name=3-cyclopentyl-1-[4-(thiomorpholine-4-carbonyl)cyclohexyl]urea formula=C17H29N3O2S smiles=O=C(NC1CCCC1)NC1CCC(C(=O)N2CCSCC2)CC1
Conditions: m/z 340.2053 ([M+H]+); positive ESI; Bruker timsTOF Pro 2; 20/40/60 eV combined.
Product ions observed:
strong (>30%): 255.1172 [C12H19N2O2S+]
medium (5-30%): 79.0548 [C6H7+] 81.0706 [C6H9+] 86.0970 [C5H12N+] 104.0535 [C4H10NS+] 126.0919 [C7H12NO+] 152.0713 [C8H10NO2+] 212.1108 [C11H18NOS+] 229.1380 [C11H21N2OS+] 340.2064 [C17H30N3O2S+]
weak (<5%): 109.0655 [C7H9O+]
